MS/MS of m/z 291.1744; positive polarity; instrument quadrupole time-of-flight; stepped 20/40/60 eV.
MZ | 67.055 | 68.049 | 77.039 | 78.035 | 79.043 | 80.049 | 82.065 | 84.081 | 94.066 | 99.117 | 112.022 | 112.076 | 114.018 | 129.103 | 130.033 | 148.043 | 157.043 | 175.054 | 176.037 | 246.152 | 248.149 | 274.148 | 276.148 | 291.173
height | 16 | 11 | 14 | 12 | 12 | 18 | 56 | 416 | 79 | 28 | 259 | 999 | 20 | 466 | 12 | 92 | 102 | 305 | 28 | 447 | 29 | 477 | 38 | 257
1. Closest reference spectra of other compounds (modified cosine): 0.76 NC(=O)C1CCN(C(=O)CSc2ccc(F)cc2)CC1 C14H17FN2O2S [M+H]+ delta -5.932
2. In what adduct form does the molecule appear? [M+H]+
3. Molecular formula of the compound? C13H26N2O3S
4. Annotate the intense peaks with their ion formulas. 274.148 C13H24NO3S+, 129.103 C6H13N2O+, 112.076 C6H10NO+
5. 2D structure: CC(C)C(C)(C)CS(=O)(=O)N1CCC(C(N)=O)CC1
